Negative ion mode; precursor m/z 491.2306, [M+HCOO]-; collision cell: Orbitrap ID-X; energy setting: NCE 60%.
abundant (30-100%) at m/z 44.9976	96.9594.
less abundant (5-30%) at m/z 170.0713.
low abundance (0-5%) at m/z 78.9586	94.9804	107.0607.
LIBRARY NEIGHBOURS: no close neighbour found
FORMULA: C26H30N4O3
SMILES: COc1ccc(CCNC(=O)C2CCN(c3ccc(-c4ccccc4)nn3)CC2)cc1OC
